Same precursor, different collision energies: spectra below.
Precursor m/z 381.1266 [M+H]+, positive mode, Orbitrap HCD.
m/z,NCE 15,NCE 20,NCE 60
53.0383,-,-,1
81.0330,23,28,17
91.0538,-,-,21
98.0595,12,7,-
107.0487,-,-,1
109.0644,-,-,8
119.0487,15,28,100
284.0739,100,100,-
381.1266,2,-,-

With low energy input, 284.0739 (C16H14NO2S+) is the prominent product ion; with high energy input, 119.0487 (C8H7O+) is.
1. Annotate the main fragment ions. 284.0739 C16H14NO2S+, 119.0487 C8H7O+, 98.0595 C5H8NO+, 91.0538 C7H7+, 81.0330 C5H5O+
2. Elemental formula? C21H20N2O3S
3. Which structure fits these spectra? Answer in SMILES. Cc1ccccc1C(=O)Nc1sc2c(c1C(=O)NCc1ccco1)CCC2
4. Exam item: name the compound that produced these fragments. N-(2-furylmethyl)-2-[(2-methylbenzoyl)amino]-5,6-dihydro-4H-cyclopenta[b]thiophene-3-carboxamide
